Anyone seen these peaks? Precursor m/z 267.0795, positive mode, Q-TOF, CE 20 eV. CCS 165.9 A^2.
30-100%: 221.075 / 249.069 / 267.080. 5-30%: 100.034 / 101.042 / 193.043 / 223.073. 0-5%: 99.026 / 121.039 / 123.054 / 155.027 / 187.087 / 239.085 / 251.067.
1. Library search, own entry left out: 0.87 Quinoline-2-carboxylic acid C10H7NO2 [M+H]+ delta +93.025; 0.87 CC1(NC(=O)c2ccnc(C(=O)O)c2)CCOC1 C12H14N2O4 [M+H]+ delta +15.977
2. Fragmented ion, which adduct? [M+H]+
3. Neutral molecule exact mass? 266.0725
4. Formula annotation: C12H14N2O3S
5. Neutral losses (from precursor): H2O (water) to 249.069, CH2O2 (formic acid (or H2O + CO)) to 221.075
6. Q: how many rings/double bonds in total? 7
7. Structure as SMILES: O=C(NCC1CCCS1)c1ccc(C(=O)O)nc1
